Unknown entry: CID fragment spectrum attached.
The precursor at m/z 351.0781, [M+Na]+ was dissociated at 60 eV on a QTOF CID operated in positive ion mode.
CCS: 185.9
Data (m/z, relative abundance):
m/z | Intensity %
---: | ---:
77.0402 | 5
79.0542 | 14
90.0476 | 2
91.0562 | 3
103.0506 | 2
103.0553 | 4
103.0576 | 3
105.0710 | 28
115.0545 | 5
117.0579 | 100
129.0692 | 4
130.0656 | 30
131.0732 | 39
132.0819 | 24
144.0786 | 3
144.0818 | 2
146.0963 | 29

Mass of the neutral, [M+Na]+ basis: 351.0781 - 22.9892 = 328.0889 Da
Mass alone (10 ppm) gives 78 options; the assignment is C17H16N2O3S, error +2.2 ppm, RDBE 11.
The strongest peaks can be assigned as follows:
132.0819 C9H10N+, loss of C8H6NNaO3S
131.0732 C9H9N+, loss of C8H7NNaO3S
130.0656 C9H8N+, loss of C8H8NNaO3S
117.0579 C8H7N+, loss of C9H9NNaO3S
105.0710 C8H9+, loss of C9H7N2NaO3S
These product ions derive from Cc1ccc2c(c1)CCN2S(=O)(=O)Cc1noc2ccccc12, molecular formula C17H16N2O3S.
